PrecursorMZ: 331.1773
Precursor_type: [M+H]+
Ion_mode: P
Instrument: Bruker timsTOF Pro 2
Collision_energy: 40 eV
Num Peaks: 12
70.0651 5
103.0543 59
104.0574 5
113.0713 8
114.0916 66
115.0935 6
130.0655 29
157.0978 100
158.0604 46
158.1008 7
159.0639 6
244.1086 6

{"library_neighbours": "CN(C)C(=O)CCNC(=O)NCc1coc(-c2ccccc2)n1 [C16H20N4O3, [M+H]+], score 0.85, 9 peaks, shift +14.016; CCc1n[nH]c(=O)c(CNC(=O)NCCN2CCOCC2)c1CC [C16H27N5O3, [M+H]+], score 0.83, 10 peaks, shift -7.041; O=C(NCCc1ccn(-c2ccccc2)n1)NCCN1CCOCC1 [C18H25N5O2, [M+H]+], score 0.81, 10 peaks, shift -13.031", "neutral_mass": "330.1692", "formula": "C17H22N4O3", "fragments": "244.1086 C13H14N3O2+, 158.0604 C10H8NO+, 157.0978 C7H13N2O2+, 130.0655 C9H8N+, 114.0916 C6H12NO+, 113.0713 C5H9N2O+, 70.0651 C4H8N+", "neutral_losses": "C4H9NO (morpholine) to 244.1086", "smiles": "O=C(NCCN1CCOCC1)NCc1coc(-c2ccccc2)n1"}
